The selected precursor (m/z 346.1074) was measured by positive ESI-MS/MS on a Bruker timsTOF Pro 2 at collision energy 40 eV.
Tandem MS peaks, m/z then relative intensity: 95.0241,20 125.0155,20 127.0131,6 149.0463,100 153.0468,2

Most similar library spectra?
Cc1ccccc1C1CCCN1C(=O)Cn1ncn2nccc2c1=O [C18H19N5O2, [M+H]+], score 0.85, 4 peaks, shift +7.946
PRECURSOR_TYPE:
[M+H]+
Elemental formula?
C16H16ClN5O2
Fragment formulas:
149.0463 C6H5N4O+; 125.0155 C7H6Cl+
Top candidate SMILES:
c1(=O)c2ccnn2cnn1CC(=O)NC(C)Cc1cccc(Cl)c1
Name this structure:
N-[1-(3-chlorophenyl)propan-2-yl]-2-{4-oxo-4H,5H-pyrazolo[1,5-d][1,2,4]triazin-5-yl}acetamide
